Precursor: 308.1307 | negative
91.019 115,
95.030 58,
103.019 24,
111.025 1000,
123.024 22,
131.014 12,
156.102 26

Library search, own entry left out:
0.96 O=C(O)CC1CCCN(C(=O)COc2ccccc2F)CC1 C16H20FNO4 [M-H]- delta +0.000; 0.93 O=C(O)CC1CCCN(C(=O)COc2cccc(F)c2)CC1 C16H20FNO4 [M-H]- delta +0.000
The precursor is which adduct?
[M-H]-
Which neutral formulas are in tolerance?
C16H20FNO4 (+1.1 ppm), C14H25F2NS2 (-5.4 ppm), C17H21F2NS (+5.5 ppm); 31 CHNOPSFCl formulas within 10 ppm
Determine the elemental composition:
C16H20FNO4
Propose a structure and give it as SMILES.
c1cc(F)ccc1OCC(=O)N1CCCC(CCC(=O)O)C1
Instrument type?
Bruker timsTOF Pro 2
CE:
60 eV
Collision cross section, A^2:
243.8
